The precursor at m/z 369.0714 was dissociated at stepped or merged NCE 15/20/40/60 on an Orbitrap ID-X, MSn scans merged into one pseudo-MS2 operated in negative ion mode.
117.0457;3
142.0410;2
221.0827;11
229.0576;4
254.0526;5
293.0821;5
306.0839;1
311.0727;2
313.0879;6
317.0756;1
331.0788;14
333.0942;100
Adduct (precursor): [M+Cl]-. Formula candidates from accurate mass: C13H19F5O2S (-1.8 ppm), C9H10F4N10 (-1.8 ppm), C14H21ClFN2O2P (+2.0 ppm), C19H12F2N4 (-3.0 ppm), C11H23ClO9 (-3.2 ppm); 41 CHNOPSFCl formulas within 5 ppm. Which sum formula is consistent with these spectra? C19H12F2N4. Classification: Organoheterocyclic compounds > Diazines > Pyrimidines and pyrimidine derivatives. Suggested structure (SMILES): c1cnccc1-c1nc(Nc2ccc(F)c(F)c2)c2ccccc2n1.
